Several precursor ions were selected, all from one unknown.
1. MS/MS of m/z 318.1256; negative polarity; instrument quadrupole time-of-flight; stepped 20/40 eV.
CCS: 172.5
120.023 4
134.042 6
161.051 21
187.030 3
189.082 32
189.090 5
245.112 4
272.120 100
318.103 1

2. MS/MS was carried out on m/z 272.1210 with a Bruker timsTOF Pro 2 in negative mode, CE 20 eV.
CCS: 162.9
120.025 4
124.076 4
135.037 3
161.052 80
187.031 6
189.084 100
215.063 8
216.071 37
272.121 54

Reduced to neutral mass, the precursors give 273.1274 from 318.1256 as [M+HCOO]-; 273.1283 from 272.1210 as [M-H]-.
formula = C15H16FN3O
fragments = from the [M+HCOO]- precursor, 272.120 C15H15FN3O-, 245.112 C14H14FN2O-, 189.082 C11H10FN2-, 161.051 C9H6FN2-, 134.042 C8H5FN-
smiles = N#Cc1cc(F)ccc1N1CCCC1C(=O)NC1CC1
name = 1-(2-cyano-4-fluorophenyl)-N-cyclopropylpyrrolidine-2-carboxamide
